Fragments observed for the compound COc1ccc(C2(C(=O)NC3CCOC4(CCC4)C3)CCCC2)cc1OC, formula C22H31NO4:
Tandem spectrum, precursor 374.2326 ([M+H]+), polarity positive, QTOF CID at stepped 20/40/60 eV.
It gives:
strong (>30%): 151.076 205.123
medium (5-30%): 164.084 250.145 374.234
weak (<5%): 79.055 81.071 125.097 136.053 139.076 149.060 306.171
